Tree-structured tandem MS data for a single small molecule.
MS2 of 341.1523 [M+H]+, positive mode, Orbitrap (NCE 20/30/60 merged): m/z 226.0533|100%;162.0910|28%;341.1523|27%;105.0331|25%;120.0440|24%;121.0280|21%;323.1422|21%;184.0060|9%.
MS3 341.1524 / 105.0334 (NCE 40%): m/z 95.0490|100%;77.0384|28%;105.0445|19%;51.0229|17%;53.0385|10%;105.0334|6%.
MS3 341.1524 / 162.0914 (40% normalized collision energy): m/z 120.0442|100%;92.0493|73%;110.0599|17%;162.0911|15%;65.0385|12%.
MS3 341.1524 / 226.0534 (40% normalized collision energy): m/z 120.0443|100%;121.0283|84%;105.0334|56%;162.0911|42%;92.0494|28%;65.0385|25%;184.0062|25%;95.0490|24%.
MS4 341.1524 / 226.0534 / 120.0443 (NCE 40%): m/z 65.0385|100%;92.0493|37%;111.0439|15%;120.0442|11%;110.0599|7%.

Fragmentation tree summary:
C16H25N2O4S+, minus C9H20N2O3S gives C7H5O+
C16H25N2O4S+, minus C6H13NO3S gives C10H12NO+
C16H25N2O4S+, minus C6H13NO gives C10H12NO3S+, minus C3H6O2S gives C7H6NO+
What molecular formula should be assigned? C16H24N2O4S
Chemical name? 4-(3-hydroxy-4-methylpiperidine-1-carbonyl)-N-(propan-2-yl)benzene-1-sulfonamide
Please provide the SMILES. CC(C)NS(=O)(=O)c1ccc(C(=O)N2CCC(C)C(O)C2)cc1
